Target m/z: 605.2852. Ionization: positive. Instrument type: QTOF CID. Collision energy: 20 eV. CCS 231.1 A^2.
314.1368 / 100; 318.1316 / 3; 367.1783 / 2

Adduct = [2M+Na]+
Neutral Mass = 291.1471
Formula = C16H21NO4
Precursor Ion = C32H42N2NaO8+
Fragments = 314.1368 C16H21NNaO4+
